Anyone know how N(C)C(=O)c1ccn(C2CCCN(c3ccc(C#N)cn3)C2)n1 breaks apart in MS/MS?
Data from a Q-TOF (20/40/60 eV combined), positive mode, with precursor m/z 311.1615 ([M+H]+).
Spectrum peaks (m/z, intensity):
311.161, 15;
186.103, 100;
158.072, 32;
144.057, 5;
132.056, 31;
131.061, 3;
130.040, 3;
103.030, 17
